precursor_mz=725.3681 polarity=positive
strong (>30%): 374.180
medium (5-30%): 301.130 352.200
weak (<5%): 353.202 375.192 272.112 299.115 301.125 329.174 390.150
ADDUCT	[2M+Na]+
FORMULA	C16H25N5O4
SMILES	O(C)CCN1C(=O)CC(C(=O)NCC(=O)N(C)C)C1c1nccn1C
INSTRUMENT	Bruker timsTOF Pro 2
COLLISION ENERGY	60 eV
